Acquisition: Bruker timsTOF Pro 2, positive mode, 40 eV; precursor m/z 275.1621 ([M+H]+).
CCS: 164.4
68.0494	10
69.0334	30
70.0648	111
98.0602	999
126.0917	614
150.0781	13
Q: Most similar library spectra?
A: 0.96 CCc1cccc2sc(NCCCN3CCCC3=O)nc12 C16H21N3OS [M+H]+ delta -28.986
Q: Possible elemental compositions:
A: C13H18N6O (+2.2 ppm), C11H23N4O2P (-3.8 ppm), C7H20F2N6O3 (-6.1 ppm), C15H27ClS (+9.6 ppm); 14 CHNOPSFCl formulas within 10 ppm
Q: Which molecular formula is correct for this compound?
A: C13H18N6O
Q: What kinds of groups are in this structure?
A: lactam, pyrimidine
Q: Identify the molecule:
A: 1-[3-({5-methyl-[1,2,4]triazolo[1,5-a]pyrimidin-7-yl}amino)propyl]pyrrolidin-2-one
Q: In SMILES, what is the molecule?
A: C1CCC(=O)N1CCCNc1cc(C)nc2ncnn12
